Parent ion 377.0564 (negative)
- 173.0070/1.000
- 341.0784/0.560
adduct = [M+Cl]-
neutral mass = 342.0872
formula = C15H19FN2O2S2
neutral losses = ClH (hydrogen chloride) to 341.0784
rdbe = 7
smiles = Cc1cc(S(=O)(=O)NCC(c2ccsc2)N(C)C)ccc1F
instrument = Orbitrap ID-X
collision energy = stepped or merged NCE 15/20/60
